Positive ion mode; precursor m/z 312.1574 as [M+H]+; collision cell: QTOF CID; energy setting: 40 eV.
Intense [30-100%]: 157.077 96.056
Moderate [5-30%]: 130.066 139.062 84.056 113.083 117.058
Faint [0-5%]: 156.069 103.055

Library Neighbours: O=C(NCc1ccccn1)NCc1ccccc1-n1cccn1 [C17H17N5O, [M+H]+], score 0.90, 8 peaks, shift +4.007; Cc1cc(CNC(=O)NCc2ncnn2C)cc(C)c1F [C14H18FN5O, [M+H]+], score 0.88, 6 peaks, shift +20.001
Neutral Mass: 311.1495
Formula: C15H17N7O
Fragments: 157.077 C10H9N2+; 139.062 C5H7N4O+; 113.083 C4H9N4+; 96.056 C4H6N3+; 84.056 C3H6N3+
Smiles: N(Cc1ncnn1C)C(=O)NCc1ccccc1-n1cccn1
Name: 3-[(1-methyl-1H-1,2,4-triazol-5-yl)methyl]-1-{[2-(1H-pyrazol-1-yl)phenyl]methyl}urea
